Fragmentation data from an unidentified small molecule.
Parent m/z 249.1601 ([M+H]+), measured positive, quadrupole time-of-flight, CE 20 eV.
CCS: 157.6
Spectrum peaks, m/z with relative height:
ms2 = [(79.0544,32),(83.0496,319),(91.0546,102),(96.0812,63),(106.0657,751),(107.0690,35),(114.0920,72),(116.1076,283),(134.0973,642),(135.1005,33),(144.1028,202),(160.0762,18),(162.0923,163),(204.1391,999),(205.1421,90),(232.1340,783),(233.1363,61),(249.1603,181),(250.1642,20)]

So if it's [M+H]+, the molecule itself is 249.1601 - 1.0073 = 248.1528 Da.
Of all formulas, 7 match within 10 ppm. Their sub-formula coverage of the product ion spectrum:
C14H20N2O2 +1.4 ppm, 95%
C11H21FN2O3 -3.2 ppm, 20%
C7H17FN8O +7.6 ppm, 34%
Assigning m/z 144.1028 as C7H14NO2+ works for C14H20N2O2; the same peak has no subformula in C7H17FN8O.
Preferred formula C14H20N2O2 -- +1.4 ppm, RDBE 6, strongest fragment support.
Going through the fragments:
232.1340 C14H18NO2+, loss of ammonia (H3N)
204.1391 C13H18NO+, loss of formamide (or NH3 + CO) (CH3NO)
144.1028 C7H14NO2+, loss of C7H7N
134.0973 C9H12N+, loss of C5H9NO2
116.1076 C6H14NO+, loss of C8H7NO
106.0657 C7H8N+, loss of C7H13NO2
83.0496 C5H7O+, loss of C9H14N2O
Hit: 2-amino-N-methyl-N-[(oxolan-3-yl)methyl]-2-phenylacetamide, C14H20N2O2, C(=O)(C(N)c1ccccc1)N(C)CC1CCOC1
